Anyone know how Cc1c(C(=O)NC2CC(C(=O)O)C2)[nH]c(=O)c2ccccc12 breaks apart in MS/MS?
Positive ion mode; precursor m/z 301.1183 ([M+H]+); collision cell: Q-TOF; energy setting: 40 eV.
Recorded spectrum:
+++ [over 30%]: 158.060
++ [5 to 30%]: 103.054, 130.029, 130.065, 131.049
+ [up to 5%]: 186.055
